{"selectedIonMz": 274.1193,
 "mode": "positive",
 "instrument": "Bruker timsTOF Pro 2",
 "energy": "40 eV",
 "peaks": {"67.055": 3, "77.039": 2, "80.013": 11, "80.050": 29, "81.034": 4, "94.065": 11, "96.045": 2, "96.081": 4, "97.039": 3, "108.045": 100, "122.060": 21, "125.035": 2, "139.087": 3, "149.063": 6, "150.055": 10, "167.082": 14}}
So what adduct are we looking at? [M+H]+
Molecular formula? C14H15N3O3
Assigned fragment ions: 167.082 C8H11N2O2+, 122.060 C7H8NO+, 108.045 C6H6NO+, 80.050 C5H6N+, 80.013 C4H2NO+
Give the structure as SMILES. O=C(NCc1ncccc1O)c1onc2c1CCCC2
